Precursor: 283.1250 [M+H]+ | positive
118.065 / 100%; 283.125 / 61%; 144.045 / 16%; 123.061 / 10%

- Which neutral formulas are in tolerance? C17H15FN2O (+3.1 ppm), C10H23N2O3PS (+3.6 ppm), C20H14N2 (+7.2 ppm); 26 CHNOPSFCl formulas within 10 ppm
- Proposed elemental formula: C17H15FN2O
- Assigned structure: O=C(NCCc1ccc(F)cc1)c1cc2ccccn2c1
- Which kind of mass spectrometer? Bruker timsTOF Pro 2
- Which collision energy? 20 eV
- CCS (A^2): 166.3
